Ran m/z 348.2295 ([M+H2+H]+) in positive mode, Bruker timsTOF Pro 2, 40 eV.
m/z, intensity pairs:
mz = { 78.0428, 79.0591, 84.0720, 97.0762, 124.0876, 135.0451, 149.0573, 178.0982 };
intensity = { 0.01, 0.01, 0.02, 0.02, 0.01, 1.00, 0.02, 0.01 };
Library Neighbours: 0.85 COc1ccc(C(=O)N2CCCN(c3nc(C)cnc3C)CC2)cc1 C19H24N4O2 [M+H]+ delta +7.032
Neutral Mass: 345.2052
Formula: C19H27N3O3
Fragments: 135.0451 C8H7O2+
Diagnostic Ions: 135.0451 = methylenedioxybenzyl or methoxybenzoyl
Smiles: CC(NC(=O)CN1CCN(Cc2ccc3c(c2)OCO3)CC1)C1CC1
